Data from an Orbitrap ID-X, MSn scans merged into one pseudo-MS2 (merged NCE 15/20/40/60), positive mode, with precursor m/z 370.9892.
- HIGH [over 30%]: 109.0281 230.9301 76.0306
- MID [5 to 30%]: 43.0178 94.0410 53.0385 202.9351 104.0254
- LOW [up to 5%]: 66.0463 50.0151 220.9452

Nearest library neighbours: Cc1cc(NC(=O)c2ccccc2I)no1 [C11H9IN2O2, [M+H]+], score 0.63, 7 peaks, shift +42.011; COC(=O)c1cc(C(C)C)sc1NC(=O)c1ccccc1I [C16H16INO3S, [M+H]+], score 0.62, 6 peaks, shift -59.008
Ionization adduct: [M+H]+
Assigned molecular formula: C13H11IN2O3
For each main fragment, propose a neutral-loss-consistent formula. 230.9301 C7H4IO+; 202.9351 C6H4I+; 109.0281 C6H5O2+; 104.0254 C7H4O+; 76.0306 C6H4+; 66.0463 C5H6+; 53.0385 C4H5+; 50.0151 C4H2+
Compute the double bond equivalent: 9
Molecule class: Benzoic acids and derivatives
Which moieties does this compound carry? amide; benzene ring; furan
Structure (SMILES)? c1(C(=O)NNC(=O)c2ccoc2C)ccccc1I
